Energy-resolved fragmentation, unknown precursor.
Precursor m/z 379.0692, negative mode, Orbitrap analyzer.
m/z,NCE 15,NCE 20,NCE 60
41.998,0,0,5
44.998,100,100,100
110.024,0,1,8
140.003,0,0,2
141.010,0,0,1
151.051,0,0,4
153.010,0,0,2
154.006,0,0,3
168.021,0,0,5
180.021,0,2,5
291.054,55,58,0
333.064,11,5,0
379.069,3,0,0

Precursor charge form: [M+HCOO]-. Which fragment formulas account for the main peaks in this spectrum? 333.064 C16H14ClN2O4-; 291.054 C14H12ClN2O3-. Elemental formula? C16H15ClN2O4. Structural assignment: C1(=O)COc2ccc(Cl)cc2CN1CCNC(=O)c1ccoc1.
